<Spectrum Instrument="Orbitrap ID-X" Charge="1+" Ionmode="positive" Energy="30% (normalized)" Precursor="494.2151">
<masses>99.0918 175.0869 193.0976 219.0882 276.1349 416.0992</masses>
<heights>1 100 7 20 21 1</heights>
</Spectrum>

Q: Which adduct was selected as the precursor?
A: [M+H]+
Q: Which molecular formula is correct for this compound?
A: C24H27N7O5
Q: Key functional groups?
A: lactam; aldehyde; methoxy; aniline nitrogen; nitrile; urea; pyridine
Q: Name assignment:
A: FGFR4-IN-1
Q: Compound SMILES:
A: C1(=O)COCCN1Cc1cc2c(nc1C=O)N(C(=O)Nc1cc(NCCOC)c(C#N)cn1)CCC2
